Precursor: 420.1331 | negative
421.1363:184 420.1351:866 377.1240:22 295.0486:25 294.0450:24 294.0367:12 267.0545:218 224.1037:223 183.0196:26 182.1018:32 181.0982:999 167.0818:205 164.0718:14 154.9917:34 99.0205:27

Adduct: [M-H]-
Exact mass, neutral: 421.1404
Based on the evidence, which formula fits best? C20H24ClN3O5
Write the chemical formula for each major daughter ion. 267.0545 C12H12ClN2O3-; 224.1037 C10H14N3O3-; 181.0982 C9H13N2O2-; 167.0818 C8H11N2O2-; 154.9917 C7H4ClO2-
Structure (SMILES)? N1(CC(=O)NCCc2cc(Cl)c3c(c2)OCCO3)C(=O)NC2(CCCCC2)C1=O
Which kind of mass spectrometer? Bruker timsTOF Pro 2
Which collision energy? 40 eV
Collision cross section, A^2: 192.8
